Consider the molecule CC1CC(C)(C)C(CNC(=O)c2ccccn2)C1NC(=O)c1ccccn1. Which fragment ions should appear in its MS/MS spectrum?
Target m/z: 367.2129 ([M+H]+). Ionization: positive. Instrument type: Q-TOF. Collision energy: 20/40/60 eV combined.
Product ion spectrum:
major [above 30% of base peak]: [367.2134 [C21H27N4O2+]]
moderate [5-30%]: [78.0346 [C5H4N+]; 81.0707 [C6H9+]; 106.0297 [C6H4NO+]; 123.0564 [C6H7N2O+]; 123.1180 [C9H15+]; 135.0565 [C7H7N2O+]; 245.1662 [C15H21N2O+]; 349.2033 [C21H25N4O+]]
minor [below 5%]: [79.0551 [C6H7+]; 95.0863 [C7H11+]; 105.0456 [C6H5N2+]; 244.1823 [C15H22N3+]]
Ion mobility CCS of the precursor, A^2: 191.2
